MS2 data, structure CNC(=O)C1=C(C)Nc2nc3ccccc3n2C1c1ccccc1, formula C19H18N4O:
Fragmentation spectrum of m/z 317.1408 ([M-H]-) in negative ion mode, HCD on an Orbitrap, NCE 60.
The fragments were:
No.	m/z	Relative intensity
1	131.0482	12
2	131.0605	2
3	132.0560	32
4	142.0402	4
5	156.0560	5
6	169.0637	3
7	182.0714	100
8	219.0917	6
9	245.0946	4
10	258.1025	2
11	260.1182	11
